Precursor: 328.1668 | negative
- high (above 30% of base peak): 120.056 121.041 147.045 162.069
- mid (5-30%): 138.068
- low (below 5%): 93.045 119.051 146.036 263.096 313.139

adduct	[M-H]-
neutral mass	329.1739
candidate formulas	C18H23N3O3 (+0.4 ppm), C10H25ClFN7O2 (-0.5 ppm), C10H27N5O5S (+2.4 ppm), C12H25F2N3O5 (-6.5 ppm); 36 CHNOPSFCl formulas within 10 ppm
formula	C18H23N3O3
fragments	162.069 C8H8N3O-, 147.045 C9H7O2-, 138.068 C6H8N3O-, 121.041 C6H5N2O-, 120.056 C6H6N3-
smiles	COc1cc2c(cc1OC)CCN(C(=O)CCc1c[nH]cn1)CC2
name	1-(7,8-dimethoxy-2,3,4,5-tetrahydro-1H-3-benzazepin-3-yl)-3-(1H-imidazol-4-yl)propan-1-one
instrument	Bruker timsTOF Pro 2
collision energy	40 eV
ccs	179.9
